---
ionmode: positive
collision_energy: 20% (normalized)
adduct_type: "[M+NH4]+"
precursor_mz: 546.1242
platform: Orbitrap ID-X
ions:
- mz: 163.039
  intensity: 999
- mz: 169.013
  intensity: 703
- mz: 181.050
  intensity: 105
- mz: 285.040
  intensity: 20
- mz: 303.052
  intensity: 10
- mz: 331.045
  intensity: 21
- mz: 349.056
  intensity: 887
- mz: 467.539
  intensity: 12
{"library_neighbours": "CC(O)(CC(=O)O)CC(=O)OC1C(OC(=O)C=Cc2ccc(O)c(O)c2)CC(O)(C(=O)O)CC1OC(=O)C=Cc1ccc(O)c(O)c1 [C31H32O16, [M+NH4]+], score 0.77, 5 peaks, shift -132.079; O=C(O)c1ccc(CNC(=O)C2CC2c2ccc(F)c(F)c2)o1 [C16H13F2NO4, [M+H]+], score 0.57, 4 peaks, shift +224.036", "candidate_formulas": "C25H20O13 (0.0 ppm), C22H12N10O7 (+2.5 ppm), C25H14ClF5N6 (+2.9 ppm), C20H28ClF2N2O4PS2 (+3.6 ppm), C12H23Cl2F5N6O7 (-4.1 ppm); 347 CHNOPSFCl formulas within 5 ppm", "formula": "C25H20O13", "fragments": "349.056 C16H13O9+; 181.050 C9H9O4+; 169.013 C7H5O5+; 163.039 C9H7O3+", "rdbe": "16", "class": "Carboxylic acids and derivatives / Tetracarboxylic acids and derivatives", "np_class": "Shikimates and Phenylpropanoids; Phenylpropanoids (C6-C3); Cinnamic acids and derivatives", "smiles": "O=C(C=Cc1ccc(O)c(O)c1)OC1C=C(C(=O)O)OC(C(=O)O)C1OC(=O)C=Cc1ccc(O)c(O)c1", "name": "(2S,3R,4R)-3,4-bis[[(E)-3-(3,4-dihydroxyphenyl)prop-2-enoyl]oxy]-3,4-dihydro-2H-pyran-2,6-dicarboxylic acid", "reported_from": "Ipomoea batatas"}
